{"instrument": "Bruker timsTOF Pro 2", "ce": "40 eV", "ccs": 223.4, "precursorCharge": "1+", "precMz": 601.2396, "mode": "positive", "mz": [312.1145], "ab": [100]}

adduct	[2M+Na]+
neutral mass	289.1249
formula	C15H19N3OS
fragments	312.1145 C15H19N3NaOS+
rdbe	8
